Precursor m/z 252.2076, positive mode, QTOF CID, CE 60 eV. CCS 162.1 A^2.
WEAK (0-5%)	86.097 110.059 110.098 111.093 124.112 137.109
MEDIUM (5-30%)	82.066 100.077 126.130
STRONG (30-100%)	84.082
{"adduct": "[M+H]+", "formula": "C14H25N3O", "smiles": "CCC(CC#N)NC(=O)C1CCCN(C(C)C)C1", "name": "N-(1-cyanobutan-2-yl)-1-(propan-2-yl)piperidine-3-carboxamide"}
